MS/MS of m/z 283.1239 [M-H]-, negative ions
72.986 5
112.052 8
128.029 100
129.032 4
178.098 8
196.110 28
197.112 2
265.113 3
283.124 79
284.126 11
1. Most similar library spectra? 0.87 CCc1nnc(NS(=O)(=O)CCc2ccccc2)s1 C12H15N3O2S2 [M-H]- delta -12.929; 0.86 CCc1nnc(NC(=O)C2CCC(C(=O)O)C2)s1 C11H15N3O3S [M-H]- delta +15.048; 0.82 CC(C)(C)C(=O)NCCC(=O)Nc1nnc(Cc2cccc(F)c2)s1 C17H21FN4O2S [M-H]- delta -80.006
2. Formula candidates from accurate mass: C12H20N4O2S (+1.7 ppm), C9H21FN4O3S (-2.3 ppm), C10H22FN2O4P (+3.7 ppm), C11H25ClN2O2S (-4.8 ppm); 23 CHNOPSFCl formulas within 10 ppm
3. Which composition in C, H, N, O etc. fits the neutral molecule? C12H20N4O2S
4. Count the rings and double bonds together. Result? 5
5. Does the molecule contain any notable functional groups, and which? alcohol, urea
6. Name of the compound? 3-(5-ethyl-1,3,4-thiadiazol-2-yl)-1-[(1-hydroxycyclopentyl)methyl]-1-methylurea
7. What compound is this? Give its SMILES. s1c(CC)nnc1NC(=O)N(C)CC1(O)CCCC1
8. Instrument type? Bruker timsTOF Pro 2
9. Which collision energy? 20/40/60 eV combined
10. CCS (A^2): 171.4
